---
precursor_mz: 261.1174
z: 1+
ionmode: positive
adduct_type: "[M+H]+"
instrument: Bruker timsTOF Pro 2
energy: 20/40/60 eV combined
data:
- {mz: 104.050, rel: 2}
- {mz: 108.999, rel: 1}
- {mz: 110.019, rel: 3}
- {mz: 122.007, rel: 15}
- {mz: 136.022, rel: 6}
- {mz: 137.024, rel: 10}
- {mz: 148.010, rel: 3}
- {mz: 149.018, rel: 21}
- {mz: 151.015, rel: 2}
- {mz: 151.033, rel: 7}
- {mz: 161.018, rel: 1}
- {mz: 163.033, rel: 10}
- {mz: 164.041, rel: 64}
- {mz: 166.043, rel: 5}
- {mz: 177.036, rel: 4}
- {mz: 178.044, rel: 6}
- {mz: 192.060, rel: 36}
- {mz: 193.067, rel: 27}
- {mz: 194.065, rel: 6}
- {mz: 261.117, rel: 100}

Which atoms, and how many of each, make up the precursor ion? C13H17N4S+. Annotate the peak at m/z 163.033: C8H7N2S+. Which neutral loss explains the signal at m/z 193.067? C4H6N. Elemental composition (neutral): C13H16N4S. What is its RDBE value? 8. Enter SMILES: CCc1cc2c(NCC(C)(C)C#N)ncnc2s1.
